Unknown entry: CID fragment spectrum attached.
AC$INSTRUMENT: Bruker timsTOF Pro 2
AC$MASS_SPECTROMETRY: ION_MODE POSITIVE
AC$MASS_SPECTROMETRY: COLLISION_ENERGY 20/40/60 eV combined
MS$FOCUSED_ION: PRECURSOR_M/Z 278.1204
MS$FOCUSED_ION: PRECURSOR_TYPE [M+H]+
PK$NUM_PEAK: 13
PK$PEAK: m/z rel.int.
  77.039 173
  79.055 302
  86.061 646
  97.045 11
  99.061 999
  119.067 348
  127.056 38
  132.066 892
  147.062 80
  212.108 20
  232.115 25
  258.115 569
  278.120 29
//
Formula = C12H17F2NO4
Smiles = O=C(O)C1COCCN1C(=O)C1CCC(F)(F)CC1
Name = 4-(4,4-difluorocyclohexanecarbonyl)morpholine-3-carboxylic acid
